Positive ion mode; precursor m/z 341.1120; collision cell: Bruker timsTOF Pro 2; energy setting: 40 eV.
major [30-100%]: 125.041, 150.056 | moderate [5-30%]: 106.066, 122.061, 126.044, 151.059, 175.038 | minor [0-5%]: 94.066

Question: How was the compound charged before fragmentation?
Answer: [M+H]+
Question: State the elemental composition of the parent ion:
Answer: C16H16F3N2O3+
Question: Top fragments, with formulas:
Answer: 175.038 C8H6F3O+
Question: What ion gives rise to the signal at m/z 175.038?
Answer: C8H6F3O+
Question: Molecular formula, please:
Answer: C16H15F3N2O3
Question: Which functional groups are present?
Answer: amide; benzene ring; pyridine; aryl fluoride
Question: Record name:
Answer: N-{[4-(difluoromethoxy)-3-fluorophenyl]methyl}-1,6-dimethyl-4-oxo-1,4-dihydropyridine-3-carboxamide
Question: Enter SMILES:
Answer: Cc1cc(=O)c(C(=O)NCc2ccc(OC(F)F)c(F)c2)cn1C
